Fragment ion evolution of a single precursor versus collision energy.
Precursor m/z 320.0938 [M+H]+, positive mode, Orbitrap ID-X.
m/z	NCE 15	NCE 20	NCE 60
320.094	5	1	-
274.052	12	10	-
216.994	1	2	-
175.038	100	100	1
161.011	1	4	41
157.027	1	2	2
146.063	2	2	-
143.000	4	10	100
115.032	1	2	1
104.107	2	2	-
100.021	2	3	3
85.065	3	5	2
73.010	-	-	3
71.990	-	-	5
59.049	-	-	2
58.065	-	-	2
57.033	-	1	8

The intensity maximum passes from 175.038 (C5H8ClN4O+) at low energy to 143.000 (C5H4ClN2O+) at high energy.
Assigned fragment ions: 274.052 C9H13ClN5OS+; 175.038 C5H8ClN4O+; 143.000 C5H4ClN2O+
Best-fit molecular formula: C11H18ClN5O2S
Assigned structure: CCOCCCNC(=S)NNC(=O)c1nn(C)cc1Cl
Compound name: 2-[(4-chloro-1-methyl-1H-pyrazol-3-yl)carbonyl]-N-(3-ethoxypropyl)hydrazinecarbothioamide
